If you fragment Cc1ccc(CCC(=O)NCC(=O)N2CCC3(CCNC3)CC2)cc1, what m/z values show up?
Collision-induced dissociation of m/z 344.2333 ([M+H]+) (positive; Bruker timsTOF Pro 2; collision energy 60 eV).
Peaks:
Tall (>30%): 105.0702, 119.0860, 124.1126, 141.1393
Medium (5-30%): 77.0388, 79.0544, 82.0652, 91.0546, 95.0857, 96.0811, 112.1126, 147.0812
CCS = 174.2
